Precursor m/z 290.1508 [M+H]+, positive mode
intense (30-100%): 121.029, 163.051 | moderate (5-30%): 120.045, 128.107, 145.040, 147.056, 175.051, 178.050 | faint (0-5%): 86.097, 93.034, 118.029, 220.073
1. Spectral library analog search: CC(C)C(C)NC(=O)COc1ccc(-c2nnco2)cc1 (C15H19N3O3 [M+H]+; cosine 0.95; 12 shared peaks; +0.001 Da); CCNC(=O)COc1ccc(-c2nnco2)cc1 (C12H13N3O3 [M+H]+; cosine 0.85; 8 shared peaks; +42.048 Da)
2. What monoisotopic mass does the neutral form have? 289.1426
3. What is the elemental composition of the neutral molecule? C15H19N3O3
4. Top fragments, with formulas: 175.051 C9H7N2O2+; 163.051 C8H7N2O2+; 147.056 C8H7N2O+; 145.040 C8H5N2O+; 120.045 C7H6NO+
5. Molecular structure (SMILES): CCC(CC)NC(=O)COc1ccc(-c2nnco2)cc1
6. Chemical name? 2-[4-(1,3,4-oxadiazol-2-yl)phenoxy]-N-(pentan-3-yl)acetamide
7. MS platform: Bruker timsTOF Pro 2
8. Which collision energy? 40 eV
9. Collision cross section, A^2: 176.2
